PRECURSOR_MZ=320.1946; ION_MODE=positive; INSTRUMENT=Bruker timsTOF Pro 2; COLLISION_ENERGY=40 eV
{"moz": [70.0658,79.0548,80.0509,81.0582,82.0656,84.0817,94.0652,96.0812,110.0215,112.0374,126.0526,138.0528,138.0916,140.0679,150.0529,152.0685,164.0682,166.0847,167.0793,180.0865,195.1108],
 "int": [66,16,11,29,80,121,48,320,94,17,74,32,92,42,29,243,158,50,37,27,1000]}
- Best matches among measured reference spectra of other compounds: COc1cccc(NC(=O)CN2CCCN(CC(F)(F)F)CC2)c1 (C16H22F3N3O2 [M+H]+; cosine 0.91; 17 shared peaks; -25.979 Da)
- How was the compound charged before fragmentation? [M+H]+
- Neutral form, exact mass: 319.1871
- Which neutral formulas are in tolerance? C15H24F3N3O (+0.6 ppm), C13H29N5S2 (+2.8 ppm), C12H25F4N3O2 (-3.0 ppm), C15H27F2N3S (-6.4 ppm); 16 CHNOPSFCl formulas within 10 ppm
- Proposed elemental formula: C15H24F3N3O
- Which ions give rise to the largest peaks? 195.1108 C8H14F3N2+, 164.0682 C7H9F3N+, 152.0685 C6H9F3N+, 96.0812 C6H10N+, 84.0817 C5H10N+
- What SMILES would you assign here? CC(C)(C)c1cnc(CN2CCCN(CC(F)(F)F)CC2)o1
